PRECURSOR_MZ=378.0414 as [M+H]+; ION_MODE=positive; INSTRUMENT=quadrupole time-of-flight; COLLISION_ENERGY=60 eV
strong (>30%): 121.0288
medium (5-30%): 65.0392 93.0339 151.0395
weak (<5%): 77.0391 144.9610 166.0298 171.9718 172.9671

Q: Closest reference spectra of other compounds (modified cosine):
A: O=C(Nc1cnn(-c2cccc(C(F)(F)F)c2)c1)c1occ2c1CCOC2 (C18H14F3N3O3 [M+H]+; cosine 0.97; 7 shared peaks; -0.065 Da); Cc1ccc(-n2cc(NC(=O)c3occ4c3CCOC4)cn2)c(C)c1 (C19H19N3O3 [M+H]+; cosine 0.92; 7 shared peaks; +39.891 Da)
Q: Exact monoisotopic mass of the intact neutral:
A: 377.0334
Q: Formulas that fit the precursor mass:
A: C13H14ClF2N5S2 (-1.6 ppm), C17H13Cl2N3O3 (+1.9 ppm), C18H13F2NO2S2 (-3.9 ppm); 167 CHNOPSFCl formulas within 10 ppm
Q: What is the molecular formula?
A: C17H13Cl2N3O3
Q: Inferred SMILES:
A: O=C(Nc1cnn(-c2ccc(Cl)cc2Cl)c1)c1occ2c1CCOC2
Q: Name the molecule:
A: N-[1-(2,4-dichlorophenyl)-1H-pyrazol-4-yl]-4H,6H,7H-furo[3,4-c]pyran-1-carboxamide
